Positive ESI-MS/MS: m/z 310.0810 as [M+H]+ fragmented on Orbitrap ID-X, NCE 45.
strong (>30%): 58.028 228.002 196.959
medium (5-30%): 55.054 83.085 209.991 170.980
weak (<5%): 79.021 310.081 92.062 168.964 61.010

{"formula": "C15H20BrNO", "smiles": "C(=O)(c1ccc(C)c(Br)c1)N(C)C1CCCCC1"}
